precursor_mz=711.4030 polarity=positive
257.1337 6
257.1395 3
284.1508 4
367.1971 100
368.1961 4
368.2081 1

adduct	[2M+Na]+
neutral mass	344.2073
formula	C16H24N8O
smiles	Cc1nn(C)c(C)c1C1C(NCc2nnnn2C2CC2)CC(=O)N1C
instrument	Bruker timsTOF Pro 2
collision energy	40 eV
ccs	267.3
